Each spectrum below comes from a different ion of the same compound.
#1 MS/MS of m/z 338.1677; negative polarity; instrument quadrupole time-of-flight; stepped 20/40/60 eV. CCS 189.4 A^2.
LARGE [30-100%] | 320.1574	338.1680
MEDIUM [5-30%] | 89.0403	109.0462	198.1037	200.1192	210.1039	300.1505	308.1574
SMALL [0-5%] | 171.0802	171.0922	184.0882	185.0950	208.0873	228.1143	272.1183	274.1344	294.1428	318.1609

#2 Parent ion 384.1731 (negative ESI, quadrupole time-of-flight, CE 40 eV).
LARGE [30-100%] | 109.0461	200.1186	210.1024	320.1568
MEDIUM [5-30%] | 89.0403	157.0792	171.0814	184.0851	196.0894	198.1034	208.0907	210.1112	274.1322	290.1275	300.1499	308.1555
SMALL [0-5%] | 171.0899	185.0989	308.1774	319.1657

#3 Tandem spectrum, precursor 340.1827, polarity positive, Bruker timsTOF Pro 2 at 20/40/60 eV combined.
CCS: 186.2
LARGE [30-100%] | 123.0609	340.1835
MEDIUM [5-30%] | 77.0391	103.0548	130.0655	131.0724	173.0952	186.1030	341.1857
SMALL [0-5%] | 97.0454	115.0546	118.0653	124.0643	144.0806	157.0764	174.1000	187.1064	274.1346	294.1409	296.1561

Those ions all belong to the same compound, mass 339.1750 from 338.1677 as [M-H]-, 339.1749 from 384.1731 as [M+HCOO]-, 339.1754 from 340.1827 as [M+H]+.
1. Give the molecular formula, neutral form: C20H22FN3O
2. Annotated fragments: from the [M+H]+ precursor, 186.1030 C11H12N3+, 123.0609 C8H8F+, 103.0548 C8H7+, 77.0391 C6H5+
3. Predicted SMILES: c1cccc(-c2cc(NCc3cccc(C)c3F)n(CCO)n2)c1C
